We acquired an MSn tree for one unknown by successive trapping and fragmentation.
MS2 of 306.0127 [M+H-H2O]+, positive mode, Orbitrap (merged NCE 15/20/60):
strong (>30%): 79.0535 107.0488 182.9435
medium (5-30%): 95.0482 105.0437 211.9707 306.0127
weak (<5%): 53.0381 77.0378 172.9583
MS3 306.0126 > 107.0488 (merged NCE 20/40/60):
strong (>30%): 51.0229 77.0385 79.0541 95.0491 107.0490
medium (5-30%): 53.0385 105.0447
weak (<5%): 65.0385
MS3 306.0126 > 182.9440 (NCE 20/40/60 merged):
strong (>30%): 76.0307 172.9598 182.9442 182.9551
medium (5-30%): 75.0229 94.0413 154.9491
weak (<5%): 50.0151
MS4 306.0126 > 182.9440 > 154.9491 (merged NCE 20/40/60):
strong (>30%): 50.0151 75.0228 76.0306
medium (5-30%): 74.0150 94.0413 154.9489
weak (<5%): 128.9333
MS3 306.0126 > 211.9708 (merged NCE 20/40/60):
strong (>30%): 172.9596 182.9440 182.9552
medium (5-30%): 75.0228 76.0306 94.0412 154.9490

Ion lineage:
C14H13BrNO2+ -(C7H6BrNO)-> C7H7O+
C14H13BrNO2+ -(C7H9NO)-> C7H4BrO+ -(CO)-> C6H4Br+
C14H13BrNO2+ -(C6H6O)-> C8H7BrNO+
formula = C14H14BrNO3
smiles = O=C(NCCC(O)c1ccoc1)c1cccc(Br)c1
